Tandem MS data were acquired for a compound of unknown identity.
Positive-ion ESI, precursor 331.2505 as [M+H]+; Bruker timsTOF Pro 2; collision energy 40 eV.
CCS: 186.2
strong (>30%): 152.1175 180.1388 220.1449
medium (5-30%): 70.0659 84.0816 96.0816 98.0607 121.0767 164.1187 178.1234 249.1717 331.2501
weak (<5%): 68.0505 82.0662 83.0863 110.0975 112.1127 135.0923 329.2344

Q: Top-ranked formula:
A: C19H30N4O
Q: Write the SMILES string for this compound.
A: O=C(C1CCN(C2CCCCC2)C1)N1CCC(n2cccn2)CC1
